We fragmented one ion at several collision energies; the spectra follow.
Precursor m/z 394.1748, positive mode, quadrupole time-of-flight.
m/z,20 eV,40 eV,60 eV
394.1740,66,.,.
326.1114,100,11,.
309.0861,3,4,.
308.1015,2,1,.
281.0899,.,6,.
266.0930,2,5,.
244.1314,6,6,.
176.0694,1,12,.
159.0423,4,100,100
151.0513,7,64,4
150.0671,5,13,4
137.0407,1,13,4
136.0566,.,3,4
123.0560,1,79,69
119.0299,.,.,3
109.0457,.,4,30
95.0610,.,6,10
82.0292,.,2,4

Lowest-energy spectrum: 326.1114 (C15H15F3N3O2+) on top. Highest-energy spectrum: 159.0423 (C8H6F3+) on top.
Ion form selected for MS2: [M+H]+
Anyone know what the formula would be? C20H22F3N3O2
Give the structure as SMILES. Cc1nc(C(=O)N(Cc2ccccc2C(F)(F)F)C2CCCC2)c(=O)[nH]c1C
